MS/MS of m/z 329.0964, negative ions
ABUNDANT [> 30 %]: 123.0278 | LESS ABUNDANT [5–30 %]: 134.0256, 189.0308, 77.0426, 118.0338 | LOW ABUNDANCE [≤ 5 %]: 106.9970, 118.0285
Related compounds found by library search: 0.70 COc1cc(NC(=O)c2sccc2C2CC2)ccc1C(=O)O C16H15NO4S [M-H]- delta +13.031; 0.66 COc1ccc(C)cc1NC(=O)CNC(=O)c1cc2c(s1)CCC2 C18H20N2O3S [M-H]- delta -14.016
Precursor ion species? [M-H]-
Candidate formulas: C17H18N2O3S (-0.4 ppm), C17H15FN2O4 (+6.3 ppm), C14H17ClF2N4O (-6.7 ppm), C19H16F2O3 (-9.3 ppm); 74 CHNOPSFCl formulas within 10 ppm
Neutral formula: C17H18N2O3S
Interpreted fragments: 189.0308 C9H5N2O3-; 123.0278 C7H7S-; 118.0285 C7H4NO-; 106.9970 C6H3S-
Structure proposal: CNC(=O)c1ccc(OC)c(NC(=O)c2sccc2C2CC2)c1
MS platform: Bruker timsTOF Pro 2
Which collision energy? 60 eV
CCS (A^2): 182.9
